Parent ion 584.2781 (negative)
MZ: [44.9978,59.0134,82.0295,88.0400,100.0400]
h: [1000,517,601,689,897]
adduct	[M+HCOO]-
formula	C21H41N5O11
fragments	100.0400 C4H6NO2-, 88.0400 C3H6NO2-, 44.9978 CHO2-
class	Organic oxygen compounds > Organooxygen compounds > Carbohydrates and carbohydrate conjugates
np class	Carbohydrates; Polyols; Amino cyclitols
name	apramycin
smiles	CNC1C(OC2OC(CO)C(N)C(O)C2O)OC2CC(N)C(OC3C(N)CC(N)C(O)C3O)OC2C1O
main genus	Streptomyces
instrument	Orbitrap ID-X
collision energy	NCE 60%
